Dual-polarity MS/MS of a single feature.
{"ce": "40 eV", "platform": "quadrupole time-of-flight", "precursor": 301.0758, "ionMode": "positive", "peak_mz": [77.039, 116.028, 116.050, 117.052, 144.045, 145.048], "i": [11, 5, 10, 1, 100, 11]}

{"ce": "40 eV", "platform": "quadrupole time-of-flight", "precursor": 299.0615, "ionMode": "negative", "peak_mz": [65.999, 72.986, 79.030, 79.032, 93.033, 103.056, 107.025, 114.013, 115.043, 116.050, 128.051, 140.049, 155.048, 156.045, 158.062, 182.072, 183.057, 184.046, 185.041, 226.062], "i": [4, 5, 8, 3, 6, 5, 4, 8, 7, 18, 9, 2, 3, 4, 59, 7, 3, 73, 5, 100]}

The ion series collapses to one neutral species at 300.0685 from 301.0758 as [M+H]+; 300.0688 from 299.0615 as [M-H]-.
formula	C14H12N4O2S
fragments	from the [M-H]- precursor, 158.062 C10H8NO-; 128.051 C9H6N-; 116.050 C8H6N-; 114.013 C3H4N3S-; 79.030 C4H3N2-
smiles	Cc1nnc(NC(=O)c2c(-c3ccccc3)noc2C)s1
